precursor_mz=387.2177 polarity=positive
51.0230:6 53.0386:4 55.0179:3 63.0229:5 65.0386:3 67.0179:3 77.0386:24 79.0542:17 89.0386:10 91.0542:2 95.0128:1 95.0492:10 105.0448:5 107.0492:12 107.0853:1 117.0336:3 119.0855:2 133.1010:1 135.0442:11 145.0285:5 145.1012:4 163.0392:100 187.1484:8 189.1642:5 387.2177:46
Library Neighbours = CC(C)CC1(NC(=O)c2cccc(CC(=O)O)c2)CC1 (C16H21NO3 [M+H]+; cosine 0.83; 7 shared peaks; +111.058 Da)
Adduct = [M+H-H2O]+
Formula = C23H32O6
Precursor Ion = C23H31O5+
Class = Fatty Acyls / Fatty acid esters
Name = Ustusoic acid A
Smiles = CC=CC=CC=CC(=O)OC1C=C(CO)C(O)(C(=O)O)C2(C)CCCC(C)(C)C12
Instrument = Orbitrap ID-X, MSn scans merged into one pseudo-MS2
Collision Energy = merged NCE 20/40/45/60
